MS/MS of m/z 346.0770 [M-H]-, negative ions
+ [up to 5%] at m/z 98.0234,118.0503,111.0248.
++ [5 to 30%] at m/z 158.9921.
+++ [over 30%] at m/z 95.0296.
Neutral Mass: 347.0839
Formula: C14H18FNO6S
Precursor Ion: C14H17FNO6S-
Fragments: 158.9921 C6H4FO2S-, 95.0296 C6H4F-
Groups: carboxylic acid; amide; sulfone; alcohol; benzene ring; aryl fluoride
Smiles: CC(CC(=O)NCC(C)(O)C(=O)O)S(=O)(=O)c1ccc(F)cc1
Name: 3-[3-(4-fluorobenzenesulfonyl)butanamido]-2-hydroxy-2-methylpropanoic acid
Instrument: Bruker timsTOF Pro 2
Collision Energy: 60 eV
Ccs: 170.6
